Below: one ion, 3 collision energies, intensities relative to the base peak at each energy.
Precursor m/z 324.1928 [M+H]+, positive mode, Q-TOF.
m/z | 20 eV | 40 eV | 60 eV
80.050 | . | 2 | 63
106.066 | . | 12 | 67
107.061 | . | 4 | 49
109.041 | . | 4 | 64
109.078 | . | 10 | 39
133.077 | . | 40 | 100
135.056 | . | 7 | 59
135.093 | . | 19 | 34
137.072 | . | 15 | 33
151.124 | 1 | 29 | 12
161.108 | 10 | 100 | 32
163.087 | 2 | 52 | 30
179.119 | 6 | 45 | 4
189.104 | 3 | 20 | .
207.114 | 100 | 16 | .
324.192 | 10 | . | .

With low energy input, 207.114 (C11H15N2O2+) is the prominent product ion; with high energy input, 133.077 (C8H9N2+) is.
Interpreted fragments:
207.114 C11H15N2O2+, 189.104 C11H13N2O+, 179.119 C10H15N2O+, 163.087 C9H11N2O+, 161.108 C10H13N2+, 151.124 C9H15N2+, 137.072 C7H9N2O+, 135.093 C8H11N2+
Which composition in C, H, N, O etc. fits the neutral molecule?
C16H25N3O4
Any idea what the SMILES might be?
CCn1cc(C(=O)NC2COCC2OC)c(C2CCOCC2)n1
